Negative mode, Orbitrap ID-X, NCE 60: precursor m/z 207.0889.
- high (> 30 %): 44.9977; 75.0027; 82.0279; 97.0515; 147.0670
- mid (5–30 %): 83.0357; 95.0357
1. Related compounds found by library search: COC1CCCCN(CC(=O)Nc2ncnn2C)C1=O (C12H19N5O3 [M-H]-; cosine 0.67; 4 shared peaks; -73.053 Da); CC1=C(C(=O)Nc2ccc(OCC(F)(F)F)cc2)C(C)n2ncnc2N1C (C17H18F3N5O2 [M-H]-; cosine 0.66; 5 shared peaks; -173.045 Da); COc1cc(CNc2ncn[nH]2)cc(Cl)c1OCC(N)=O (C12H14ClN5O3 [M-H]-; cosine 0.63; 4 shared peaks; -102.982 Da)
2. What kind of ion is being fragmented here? [M-H]-
3. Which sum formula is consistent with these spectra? C9H12N4O2
